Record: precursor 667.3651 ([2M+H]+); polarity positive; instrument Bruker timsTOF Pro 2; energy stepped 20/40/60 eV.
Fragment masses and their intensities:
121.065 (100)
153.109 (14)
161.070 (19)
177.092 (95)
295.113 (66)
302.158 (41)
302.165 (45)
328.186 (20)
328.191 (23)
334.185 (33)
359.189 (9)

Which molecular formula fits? C16H23N5O3. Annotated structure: COc1cccc(Cn2nnnc2N2CCC(CO)(OC)CC2)c1. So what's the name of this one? (4-methoxy-1-{1-[(3-methoxyphenyl)methyl]-1H-1,2,3,4-tetrazol-5-yl}piperidin-4-yl)methanol.
